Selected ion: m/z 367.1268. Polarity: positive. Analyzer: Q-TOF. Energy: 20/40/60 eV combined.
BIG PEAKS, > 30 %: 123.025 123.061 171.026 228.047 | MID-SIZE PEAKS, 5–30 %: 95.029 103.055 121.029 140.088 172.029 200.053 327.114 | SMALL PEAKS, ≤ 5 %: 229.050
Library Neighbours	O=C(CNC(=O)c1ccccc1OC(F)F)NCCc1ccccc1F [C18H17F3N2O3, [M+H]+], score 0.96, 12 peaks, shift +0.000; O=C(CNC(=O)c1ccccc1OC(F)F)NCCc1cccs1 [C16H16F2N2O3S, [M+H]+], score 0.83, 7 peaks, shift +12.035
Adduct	[M+H]+
Formula	C18H17F3N2O3
Groups	amide, benzene ring, aryl fluoride
Smiles	O=C(CNC(=O)c1ccccc1OC(F)F)NCCc1ccc(F)cc1
Name	2-{[2-(difluoromethoxy)phenyl]formamido}-N-[2-(4-fluorophenyl)ethyl]acetamide
